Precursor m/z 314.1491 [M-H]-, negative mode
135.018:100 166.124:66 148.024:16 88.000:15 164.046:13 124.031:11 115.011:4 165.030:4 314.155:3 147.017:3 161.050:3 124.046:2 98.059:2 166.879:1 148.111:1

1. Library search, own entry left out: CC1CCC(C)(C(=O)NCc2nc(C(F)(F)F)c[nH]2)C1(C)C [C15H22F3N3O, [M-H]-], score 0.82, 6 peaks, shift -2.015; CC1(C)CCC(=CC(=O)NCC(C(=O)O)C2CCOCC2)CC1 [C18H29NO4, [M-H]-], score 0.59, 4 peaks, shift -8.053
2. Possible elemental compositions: C15H20F3N3O (+1.7 ppm), C13H25F3NO2P (-3.6 ppm), C12H21N5O5 (+6.7 ppm); 31 CHNOPSFCl formulas within 10 ppm
3. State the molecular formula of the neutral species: C15H20F3N3O
4. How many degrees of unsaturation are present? 6
5. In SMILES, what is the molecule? O=C(NCc1ncc(C(F)(F)F)[nH]1)C1CC1C1CCCCC1
6. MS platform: Bruker timsTOF Pro 2
7. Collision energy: 60 eV
8. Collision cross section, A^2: 180.2
